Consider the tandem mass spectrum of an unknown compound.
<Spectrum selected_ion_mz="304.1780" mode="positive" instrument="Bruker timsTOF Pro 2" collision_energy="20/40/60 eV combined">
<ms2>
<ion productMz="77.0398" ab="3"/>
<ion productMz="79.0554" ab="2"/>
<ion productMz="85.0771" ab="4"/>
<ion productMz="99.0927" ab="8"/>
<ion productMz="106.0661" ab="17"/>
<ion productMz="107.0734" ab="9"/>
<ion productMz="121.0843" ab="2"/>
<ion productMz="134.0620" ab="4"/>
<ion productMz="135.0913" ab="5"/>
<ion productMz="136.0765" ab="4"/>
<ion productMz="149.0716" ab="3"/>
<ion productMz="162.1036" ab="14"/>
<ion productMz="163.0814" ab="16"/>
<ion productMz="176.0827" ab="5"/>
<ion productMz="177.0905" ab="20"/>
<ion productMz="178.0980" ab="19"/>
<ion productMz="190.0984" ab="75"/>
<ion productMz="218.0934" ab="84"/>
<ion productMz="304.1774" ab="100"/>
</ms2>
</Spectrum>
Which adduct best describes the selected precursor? [M+H]+
Which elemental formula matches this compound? C15H21N5O2
Which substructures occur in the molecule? amide; secondary amine; pyridine; piperazine; pyrazole
Suggested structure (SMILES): C1CNCCN1C(=O)COc1nn(C)c2nc(C)cc(C)c12
